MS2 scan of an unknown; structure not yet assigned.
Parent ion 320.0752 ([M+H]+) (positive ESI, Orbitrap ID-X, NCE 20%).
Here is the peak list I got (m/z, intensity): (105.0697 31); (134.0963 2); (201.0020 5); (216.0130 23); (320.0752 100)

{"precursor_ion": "C15H19BrN3+", "formula": "C15H18BrN3", "rdbe": "8", "smiles": "CC(c1ccccc1)N1CC(Cn2cc(Br)cn2)C1", "name": "4-bromo-1-{[1-(1-phenylethyl)azetidin-3-yl]methyl}-1H-pyrazole"}
